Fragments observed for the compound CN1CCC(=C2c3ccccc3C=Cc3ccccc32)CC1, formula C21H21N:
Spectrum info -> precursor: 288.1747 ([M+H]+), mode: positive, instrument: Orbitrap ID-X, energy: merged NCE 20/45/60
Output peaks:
288.174 | 1.00 C21H22N+; 217.101 | 0.04 C17H13+; 215.085 | 0.07 C17H11+; 203.085 | 0.04 C16H11+; 202.078 | 0.05 C16H10+; 196.112 | 0.04 C14H14N+; 191.085 | 0.18 C15H11+; 97.088 | 0.06 C6H11N+; 96.081 | 0.24 C6H10N+; 82.065 | 0.08 C5H8N+; 70.065 | 0.10 C4H8N+; 67.054 | 0.04 C5H7+; 58.065 | 0.10 C3H8N+; 44.049 | 0.04 C2H6N+
